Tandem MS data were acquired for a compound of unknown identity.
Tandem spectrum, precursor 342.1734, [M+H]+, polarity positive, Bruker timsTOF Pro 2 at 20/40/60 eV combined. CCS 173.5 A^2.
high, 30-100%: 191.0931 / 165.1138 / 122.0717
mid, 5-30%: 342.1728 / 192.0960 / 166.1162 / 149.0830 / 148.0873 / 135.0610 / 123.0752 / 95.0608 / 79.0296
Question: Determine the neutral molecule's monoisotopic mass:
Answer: 341.1652
Question: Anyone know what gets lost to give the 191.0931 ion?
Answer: C9H10FN
Question: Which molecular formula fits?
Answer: C18H20FN5O
Question: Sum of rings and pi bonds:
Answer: 11
Question: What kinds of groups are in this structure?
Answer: aniline nitrogen, urea, benzene ring, piperazine, aryl fluoride
Question: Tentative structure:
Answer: O=C(NC1CC1c1ccc(F)cc1)N1CCN(c2cnccn2)CC1
